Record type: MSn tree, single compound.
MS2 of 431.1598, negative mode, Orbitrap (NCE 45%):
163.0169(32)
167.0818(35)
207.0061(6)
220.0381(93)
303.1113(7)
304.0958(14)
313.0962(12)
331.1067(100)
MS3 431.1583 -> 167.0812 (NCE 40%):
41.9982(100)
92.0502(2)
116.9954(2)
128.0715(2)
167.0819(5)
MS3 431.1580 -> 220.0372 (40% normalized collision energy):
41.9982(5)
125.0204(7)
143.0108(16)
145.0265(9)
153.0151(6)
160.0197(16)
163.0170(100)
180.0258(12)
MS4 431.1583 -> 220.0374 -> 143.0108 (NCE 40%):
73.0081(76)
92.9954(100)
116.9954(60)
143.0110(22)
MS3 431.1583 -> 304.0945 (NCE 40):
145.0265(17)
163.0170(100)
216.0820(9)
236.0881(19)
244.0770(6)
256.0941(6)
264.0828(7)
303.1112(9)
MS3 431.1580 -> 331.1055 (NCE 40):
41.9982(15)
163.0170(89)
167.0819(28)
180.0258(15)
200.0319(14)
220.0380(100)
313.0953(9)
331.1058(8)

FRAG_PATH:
C20H23F4N2O4- -(C8H18FNO4)-> C12H5F3N- -(C5H3N)-> C7H2F3-
{"adduct": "[M-H]-", "formula": "C20H24F4N2O4", "smiles": "CC(C)(C)OC(=O)N1CCC(C(=O)NCC(=O)c2ccc(F)c(C(F)(F)F)c2)CC1"}
